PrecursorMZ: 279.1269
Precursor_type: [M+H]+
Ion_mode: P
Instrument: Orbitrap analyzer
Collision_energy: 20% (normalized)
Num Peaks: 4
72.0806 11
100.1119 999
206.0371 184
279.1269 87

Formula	C15H19ClN2O
Neutral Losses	C4H11N (diethylamine) to 206.0371
Smiles	CCN(CC)CCOc1ccc(Cl)c2cccnc12
